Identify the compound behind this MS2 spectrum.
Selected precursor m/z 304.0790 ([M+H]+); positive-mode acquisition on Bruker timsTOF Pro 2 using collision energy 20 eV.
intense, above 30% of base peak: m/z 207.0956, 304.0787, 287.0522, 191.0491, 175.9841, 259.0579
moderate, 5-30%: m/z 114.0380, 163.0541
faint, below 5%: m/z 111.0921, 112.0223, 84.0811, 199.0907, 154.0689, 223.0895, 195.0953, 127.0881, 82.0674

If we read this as [M+H]+, the neutral should be 304.0790 - 1.0073 = 303.0717 Da.
Even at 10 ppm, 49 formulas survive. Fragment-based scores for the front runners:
C9H17ClF2N3O2P +0.7 ppm, 47%
C11H17N3O3S2 +1.9 ppm, 91%
C10H19ClFNO4S +3.3 ppm, 61%
C9H19FNO5PS +3.8 ppm, 74%
m/z 111.0921 -> C6H11N2+ (from C11H17N3O3S2); no match within C9H19FNO5PS.
C11H17N3O3S2 explains the most fragment signal, so it is taken as the formula (+1.9 ppm, 5 rings plus double bonds).
Which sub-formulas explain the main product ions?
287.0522 C11H15N2O3S2+, loss of ammonia (H3N)
259.0579 C10H15N2O2S2+, loss of formamide (or NH3 + CO) (CH3NO)
191.0491 C6H11N2O3S+, loss of C5H7NS
175.9841 C5H6NO2S2+, loss of C6H12N2O
114.0380 C5H8NS+, loss of C6H10N2O3S
It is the C11H17N3O3S2 compound drawn as Cc1nc(C)c(S(=O)(=O)N2CC(C)C(C(N)=O)C2)s1.
